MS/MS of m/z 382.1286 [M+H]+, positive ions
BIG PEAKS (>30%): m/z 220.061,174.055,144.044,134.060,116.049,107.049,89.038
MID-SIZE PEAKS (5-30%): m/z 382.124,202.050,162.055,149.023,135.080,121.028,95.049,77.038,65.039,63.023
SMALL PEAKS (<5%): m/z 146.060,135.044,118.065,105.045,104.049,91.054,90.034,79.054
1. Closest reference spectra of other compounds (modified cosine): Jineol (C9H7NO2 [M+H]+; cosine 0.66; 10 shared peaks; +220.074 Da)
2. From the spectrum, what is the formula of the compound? C21H19NO6
3. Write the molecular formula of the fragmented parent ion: C21H20NO6+
4. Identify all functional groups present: ester; amide; methoxy; benzene ring
5. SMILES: COc1cccc2cc(C(=O)Nc3ccc(C(=O)OC(C)C)cc3)c(=O)oc12
6. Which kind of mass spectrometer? Orbitrap ID-X, MSn scans merged into one pseudo-MS2
7. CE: stepped or merged NCE 15/20/40/60
